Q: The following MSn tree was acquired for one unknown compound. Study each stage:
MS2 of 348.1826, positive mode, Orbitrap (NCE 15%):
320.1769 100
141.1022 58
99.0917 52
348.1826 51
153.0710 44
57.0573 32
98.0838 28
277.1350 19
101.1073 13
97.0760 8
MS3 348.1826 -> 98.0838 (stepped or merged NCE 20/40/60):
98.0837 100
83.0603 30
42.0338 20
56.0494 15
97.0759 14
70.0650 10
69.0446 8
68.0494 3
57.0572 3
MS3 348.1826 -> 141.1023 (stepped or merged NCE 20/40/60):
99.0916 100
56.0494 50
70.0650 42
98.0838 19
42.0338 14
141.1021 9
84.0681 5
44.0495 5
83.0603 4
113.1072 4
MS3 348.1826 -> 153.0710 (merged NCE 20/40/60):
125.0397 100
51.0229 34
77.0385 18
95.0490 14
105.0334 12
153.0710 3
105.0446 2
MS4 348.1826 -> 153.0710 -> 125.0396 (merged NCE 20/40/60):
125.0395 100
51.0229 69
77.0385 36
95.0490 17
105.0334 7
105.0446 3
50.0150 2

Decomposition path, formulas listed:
C17H23FN5O2+ -(C12H13FN3O2)-> C5H10N2+
C17H23FN5O2+ -(C10H10FN3O)-> C7H13N2O+
- Which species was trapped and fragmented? [M+H]+
- Give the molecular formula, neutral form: C17H22FN5O2
- Elucidated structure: CCOc1ccc(-c2cn(CC(=O)N3CCN(C)CC3)nn2)cc1F
